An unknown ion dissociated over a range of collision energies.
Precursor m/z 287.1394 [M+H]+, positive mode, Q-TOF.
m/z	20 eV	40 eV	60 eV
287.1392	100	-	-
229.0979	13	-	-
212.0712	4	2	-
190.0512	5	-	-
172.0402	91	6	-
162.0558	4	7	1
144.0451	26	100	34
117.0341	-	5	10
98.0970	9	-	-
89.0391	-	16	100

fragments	229.0979 C13H13N2O2+; 172.0402 C10H6NO2+; 144.0451 C9H6NO+
formula	C16H18N2O3
smiles	CC1CN(C(=O)c2cc3ccccc3c(=O)[nH]2)CC(C)O1
